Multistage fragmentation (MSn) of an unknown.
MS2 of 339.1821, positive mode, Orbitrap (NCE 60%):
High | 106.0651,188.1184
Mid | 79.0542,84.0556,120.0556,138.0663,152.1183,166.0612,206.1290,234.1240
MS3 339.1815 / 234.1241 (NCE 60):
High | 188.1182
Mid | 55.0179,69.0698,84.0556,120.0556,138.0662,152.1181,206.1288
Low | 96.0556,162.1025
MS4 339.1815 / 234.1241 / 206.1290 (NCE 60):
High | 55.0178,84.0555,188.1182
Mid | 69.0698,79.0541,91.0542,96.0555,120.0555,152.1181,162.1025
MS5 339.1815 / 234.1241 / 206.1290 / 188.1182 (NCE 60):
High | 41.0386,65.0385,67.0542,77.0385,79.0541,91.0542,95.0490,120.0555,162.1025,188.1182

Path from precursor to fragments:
C19H23N4O2+, minus C7H7N gives C12H16N3O2+, minus CO gives C11H16N3O+, minus H2O gives C11H14N3+
- Adduct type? [M+H]+
- Proposed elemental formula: C19H22N4O2
- Structure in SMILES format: [nH]1nc(NC(=O)C2CC(=O)N(c3ccccc3)C2)cc1C1CCCC1
